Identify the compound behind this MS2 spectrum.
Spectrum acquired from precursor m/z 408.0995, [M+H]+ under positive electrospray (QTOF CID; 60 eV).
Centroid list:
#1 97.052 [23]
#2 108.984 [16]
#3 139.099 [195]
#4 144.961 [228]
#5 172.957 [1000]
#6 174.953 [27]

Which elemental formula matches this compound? C18H19Cl2N5O2
2D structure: O=C(Nc1nnc2n1CCCC2)C1CCCN1C(=O)c1cc(Cl)cc(Cl)c1
